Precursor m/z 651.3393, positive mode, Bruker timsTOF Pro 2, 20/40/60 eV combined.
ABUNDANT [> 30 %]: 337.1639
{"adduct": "[2M+Na]+", "formula": "C17H22N4O2"}
